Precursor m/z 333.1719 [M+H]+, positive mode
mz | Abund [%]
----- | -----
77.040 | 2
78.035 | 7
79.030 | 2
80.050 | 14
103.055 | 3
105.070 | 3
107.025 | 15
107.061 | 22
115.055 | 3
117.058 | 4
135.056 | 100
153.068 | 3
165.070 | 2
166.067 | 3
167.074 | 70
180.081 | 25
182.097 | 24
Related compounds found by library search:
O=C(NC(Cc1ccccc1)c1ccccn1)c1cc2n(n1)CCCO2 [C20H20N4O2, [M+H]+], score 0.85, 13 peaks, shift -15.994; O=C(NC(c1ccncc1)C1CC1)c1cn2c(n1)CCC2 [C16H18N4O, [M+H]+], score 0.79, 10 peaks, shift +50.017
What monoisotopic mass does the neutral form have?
332.1637
Formula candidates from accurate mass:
C17H21FN4O2 (-0.7 ppm), C17H29FOS2 (+0.7 ppm), C20H20N4O (+2.7 ppm), C16H28O5S (-3.4 ppm), C17H24N4OS (-7.4 ppm); 42 CHNOPSFCl formulas within 10 ppm
Molecular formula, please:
C20H20N4O
Functional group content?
amide; benzene ring; pyridine; imidazole
Give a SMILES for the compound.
c1cccc(C(Cc2ccccc2)NC(=O)c2cn3c(n2)CCC3)n1
Instrument:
Bruker timsTOF Pro 2
Collision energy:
60 eV
Collision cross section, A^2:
180.6
